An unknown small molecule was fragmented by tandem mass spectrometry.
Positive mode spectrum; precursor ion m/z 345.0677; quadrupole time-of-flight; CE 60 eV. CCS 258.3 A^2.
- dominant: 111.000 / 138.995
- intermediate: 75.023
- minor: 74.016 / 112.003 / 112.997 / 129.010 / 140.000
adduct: [M+H]+
formula: C14H17ClN2O4S
smiles: O=C(c1ccc(Cl)cc1)N1CCN(S(=O)(=O)C2COC2)CC1
name: 1-(4-chlorobenzoyl)-4-(oxetane-3-sulfonyl)piperazine
